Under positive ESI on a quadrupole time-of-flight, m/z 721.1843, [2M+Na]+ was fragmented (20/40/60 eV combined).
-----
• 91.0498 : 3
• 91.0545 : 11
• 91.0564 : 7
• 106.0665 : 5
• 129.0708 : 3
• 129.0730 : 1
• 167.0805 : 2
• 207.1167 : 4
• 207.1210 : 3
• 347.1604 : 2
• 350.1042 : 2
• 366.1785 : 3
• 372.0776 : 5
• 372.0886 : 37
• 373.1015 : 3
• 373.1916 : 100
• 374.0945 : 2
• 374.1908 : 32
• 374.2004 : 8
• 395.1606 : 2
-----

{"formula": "C17H19NO5S", "fragments": "372.0886 C17H19NNaO5S+, 106.0665 C7H8N+", "smiles": "CCOCC(=O)Nc1ccc(Oc2ccc(S(C)(=O)=O)cc2)cc1", "name": "2-ethoxy-N-[4-(4-methanesulfonylphenoxy)phenyl]acetamide"}
